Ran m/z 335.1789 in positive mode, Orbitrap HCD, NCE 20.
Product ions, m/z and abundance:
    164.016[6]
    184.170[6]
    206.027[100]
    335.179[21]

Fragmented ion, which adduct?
[M+H]+
MONOISOTOPIC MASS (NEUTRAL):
334.1715
Formula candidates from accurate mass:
C18H26N2O2S (+0.4 ppm), C16H20F2N6 (-0.4 ppm), C13H27ClN6S (+2.9 ppm), C16H31O3PS (-4.6 ppm), C20H27ClO2 (+5.0 ppm); 20 CHNOPSFCl formulas within 5 ppm
What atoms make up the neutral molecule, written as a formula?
C18H26N2O2S
Annotated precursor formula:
C18H27N2O2S+
What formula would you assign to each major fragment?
206.027 C10H8NO2S+; 184.170 C11H22NO+; 164.016 C8H6NOS+
Can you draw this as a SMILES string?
CCCCN(CCCC)C(=O)CCn1c(=O)sc2ccccc21
